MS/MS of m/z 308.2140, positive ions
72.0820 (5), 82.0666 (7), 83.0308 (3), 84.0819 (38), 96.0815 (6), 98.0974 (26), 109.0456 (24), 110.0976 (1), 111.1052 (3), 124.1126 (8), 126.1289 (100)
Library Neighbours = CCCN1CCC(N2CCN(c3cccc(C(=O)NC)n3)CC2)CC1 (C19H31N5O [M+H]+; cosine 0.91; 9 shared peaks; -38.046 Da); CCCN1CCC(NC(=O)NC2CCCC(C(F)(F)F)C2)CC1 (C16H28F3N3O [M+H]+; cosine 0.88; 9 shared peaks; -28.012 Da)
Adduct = [M+H]+
Candidate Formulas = C17H26FN3O (+2.4 ppm), C10H23F2N9 (+7.4 ppm), C14H30FN3OS (-8.6 ppm); 11 CHNOPSFCl formulas within 10 ppm
Formula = C17H26FN3O
Fragments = 126.1289 C8H16N+; 124.1126 C8H14N+; 109.0456 C7H6F+; 98.0974 C6H12N+; 84.0819 C5H10N+
Smiles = CCCN1CCC(N(C)C(=O)NCc2ccccc2F)CC1
Instrument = Bruker timsTOF Pro 2
Collision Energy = 60 eV
Ccs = 173.0
